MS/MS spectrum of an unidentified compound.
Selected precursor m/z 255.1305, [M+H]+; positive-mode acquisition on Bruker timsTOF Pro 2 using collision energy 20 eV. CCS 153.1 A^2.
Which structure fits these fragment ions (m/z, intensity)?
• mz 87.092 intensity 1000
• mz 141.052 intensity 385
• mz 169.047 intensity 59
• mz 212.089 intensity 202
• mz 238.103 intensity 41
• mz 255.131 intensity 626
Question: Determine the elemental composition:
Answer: C13H16F2N2O
Question: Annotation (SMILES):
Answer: Fc1ccc(F)cc1CCC(=O)N1CCNCC1
